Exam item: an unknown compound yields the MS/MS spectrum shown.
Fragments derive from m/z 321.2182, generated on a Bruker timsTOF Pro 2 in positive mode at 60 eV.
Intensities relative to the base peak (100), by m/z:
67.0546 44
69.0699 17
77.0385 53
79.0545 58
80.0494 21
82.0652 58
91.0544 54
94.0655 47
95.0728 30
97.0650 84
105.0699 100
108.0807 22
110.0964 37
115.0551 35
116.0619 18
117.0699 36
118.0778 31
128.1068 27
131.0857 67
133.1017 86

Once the [M+H]+ adduct is accounted for, M = 321.2182 - 1.0073 = 320.2109 Da.
Searched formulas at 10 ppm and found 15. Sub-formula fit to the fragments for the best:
C18H28N2O3 +2.9 ppm, 96%
C16H25FN6 -4.8 ppm, 84%
C12H29N6O2P +6.1 ppm, 57%
C11H25FN8O2 +7.7 ppm, 57%
C23H28O -9.7 ppm, 70%
The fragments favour C18H28N2O3 (+2.9 ppm; RDBE 6).
Main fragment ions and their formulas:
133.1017 C10H13+, loss of C8H16N2O3
131.0857 C10H11+, loss of C8H18N2O3
105.0699 C8H9+, loss of C10H20N2O3
97.0650 C6H9O+, loss of C12H20N2O2
91.0544 C7H7+, loss of C11H22N2O3; benzyl/tropylium
82.0652 C5H8N+, loss of C13H21NO3
79.0545 C6H7+, loss of C12H22N2O3
Fragment-to-structure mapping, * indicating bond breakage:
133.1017 *CCc1c(C)cccc1C
131.0857 *CCc1c(C)cccc1C
105.0699 *c1c(C)cccc1C
97.0650 *CC1(*)CCOCC1
Taken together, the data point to Cc1cccc(C)c1CCNC(=O)N(C)CC1(O)CCOCC1 (C18H28N2O3).
